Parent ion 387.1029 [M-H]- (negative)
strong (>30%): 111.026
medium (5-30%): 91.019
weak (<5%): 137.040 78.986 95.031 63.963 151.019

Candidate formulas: C19H18ClFN4O2 (-0.1 ppm), C10H20ClF2N8O2P (-0.4 ppm), C16H21FN2O6S (-0.7 ppm), C17H20N6OS2 (-9.9 ppm); 160 CHNOPSFCl formulas within 10 ppm. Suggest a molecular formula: C16H21FN2O6S. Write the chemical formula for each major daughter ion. 111.026 C6H4FO-, 91.019 C6H3O-. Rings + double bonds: 7. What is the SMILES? O(CC(=O)N(CC(=O)O)C1CCN(S(C)(=O)=O)CC1)c1ccccc1F. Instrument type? Bruker timsTOF Pro 2. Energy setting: 60 eV. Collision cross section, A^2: 185.2.
